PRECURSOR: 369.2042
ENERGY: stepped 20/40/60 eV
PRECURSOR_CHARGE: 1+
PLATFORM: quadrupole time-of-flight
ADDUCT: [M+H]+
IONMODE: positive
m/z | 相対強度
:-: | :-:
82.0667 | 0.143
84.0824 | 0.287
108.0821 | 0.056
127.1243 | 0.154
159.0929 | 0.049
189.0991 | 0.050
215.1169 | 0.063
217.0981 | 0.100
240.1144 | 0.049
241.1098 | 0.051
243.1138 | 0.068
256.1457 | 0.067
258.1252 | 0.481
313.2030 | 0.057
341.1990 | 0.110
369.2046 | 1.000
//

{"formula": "C19H24N6O2", "smiles": "Cc1c(C(=O)Nc2ccc3c(c2)CCCC(=O)N3)nnn1C1CCNCC1"}
